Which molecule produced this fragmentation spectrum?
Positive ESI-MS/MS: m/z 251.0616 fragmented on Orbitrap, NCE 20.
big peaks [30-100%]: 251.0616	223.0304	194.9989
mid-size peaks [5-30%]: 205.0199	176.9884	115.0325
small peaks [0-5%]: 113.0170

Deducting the [M+H]+ adduct from the precursor gives 251.0616 - 1.0073 = 250.0543 Da.
Taking C8H15N2O3PS from the 11 candidates at 5 ppm (+0.9 ppm error, RDBE 3).
Fragment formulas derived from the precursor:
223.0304 C6H12N2O3PS+, loss of ethylene (C2H4)
205.0199 C6H10N2O2PS+, loss of ethanol (C2H6O)
194.9989 C4H8N2O3PS+, loss of C4H8
176.9884 C4H6N2O2PS+, loss of C4H10O
115.0325 C4H7N2S+, loss of C4H9O3P
113.0170 C4H5N2S+, loss of C4H11O3P
Identified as CCOP(=O)(Cc1csc(N)n1)OCC (molecular formula C8H15N2O3PS).
